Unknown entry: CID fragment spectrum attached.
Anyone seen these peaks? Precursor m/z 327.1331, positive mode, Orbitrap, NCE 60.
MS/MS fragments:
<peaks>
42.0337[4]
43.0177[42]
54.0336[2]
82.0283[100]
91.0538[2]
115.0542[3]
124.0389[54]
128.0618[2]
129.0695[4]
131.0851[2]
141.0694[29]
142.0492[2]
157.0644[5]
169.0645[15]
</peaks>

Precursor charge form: [M+H]+. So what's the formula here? C18H18N2O4. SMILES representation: Cc1noc(C)c1C(=O)N1CCC2(CC1)OC(=O)c1ccccc12.
